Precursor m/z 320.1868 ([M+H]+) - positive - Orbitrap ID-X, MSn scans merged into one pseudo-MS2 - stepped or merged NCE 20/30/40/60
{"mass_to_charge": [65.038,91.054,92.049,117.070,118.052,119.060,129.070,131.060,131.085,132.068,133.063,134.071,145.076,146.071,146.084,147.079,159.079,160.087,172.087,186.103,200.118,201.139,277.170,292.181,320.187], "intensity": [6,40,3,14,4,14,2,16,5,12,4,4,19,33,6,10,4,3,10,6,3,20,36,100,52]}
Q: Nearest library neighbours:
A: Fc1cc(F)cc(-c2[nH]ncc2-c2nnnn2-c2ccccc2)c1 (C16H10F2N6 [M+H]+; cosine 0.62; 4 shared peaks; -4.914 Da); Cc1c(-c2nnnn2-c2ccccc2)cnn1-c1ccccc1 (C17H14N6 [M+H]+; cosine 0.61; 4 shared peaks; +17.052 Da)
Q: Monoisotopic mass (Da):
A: 319.1797
Q: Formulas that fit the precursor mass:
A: C11H22F5N5 (0.0 ppm), C19H21N5 (-0.5 ppm), C16H30FNS2 (-2.7 ppm); 9 CHNOPSFCl formulas within 5 ppm
Q: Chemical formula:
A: C19H21N5
Q: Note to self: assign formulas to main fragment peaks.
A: 131.085 C10H11+, 117.070 C9H9+, 91.054 C7H7+, 65.038 C5H5+
Q: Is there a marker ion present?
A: 91.054 = benzyl/tropylium
Q: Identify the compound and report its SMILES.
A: c1ccc(CC2CCN(c3nnnn3-c3ccccc3)CC2)cc1
